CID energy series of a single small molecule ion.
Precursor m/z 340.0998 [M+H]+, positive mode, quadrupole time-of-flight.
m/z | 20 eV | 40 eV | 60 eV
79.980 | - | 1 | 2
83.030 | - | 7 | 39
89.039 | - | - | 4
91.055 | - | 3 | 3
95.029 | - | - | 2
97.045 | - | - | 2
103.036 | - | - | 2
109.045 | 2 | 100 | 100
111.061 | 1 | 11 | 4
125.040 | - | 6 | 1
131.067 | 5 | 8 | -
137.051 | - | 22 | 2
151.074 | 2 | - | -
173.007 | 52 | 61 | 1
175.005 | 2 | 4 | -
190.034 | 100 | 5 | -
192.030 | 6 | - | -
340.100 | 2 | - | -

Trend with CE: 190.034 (C7H9FNO2S+) dominant early, 109.045 (C7H6F+) dominant late.
formula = C14H17F4NO2S
smiles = Cc1ccc(F)c(S(=O)(=O)NC2CCCCC2C(F)(F)F)c1
name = 2-fluoro-5-methyl-N-[2-(trifluoromethyl)cyclohexyl]benzene-1-sulfonamide
